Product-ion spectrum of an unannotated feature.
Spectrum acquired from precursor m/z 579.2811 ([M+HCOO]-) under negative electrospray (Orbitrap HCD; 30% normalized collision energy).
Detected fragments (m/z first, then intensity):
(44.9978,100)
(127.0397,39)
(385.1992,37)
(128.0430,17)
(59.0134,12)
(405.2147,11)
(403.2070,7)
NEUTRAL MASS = 534.2829
FORMULA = C29H42O9
CLASS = Steroids and steroid derivatives
GROUPS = lactone, aldehyde, alcohol, glycoside, steroid-type tetracycle
SMILES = CC1OC(OC2CCC3(C=O)C4CCC5(C)C(C6=CC(=O)OC6)CCC5(O)C4CCC3(O)C2)CC(O)C1O
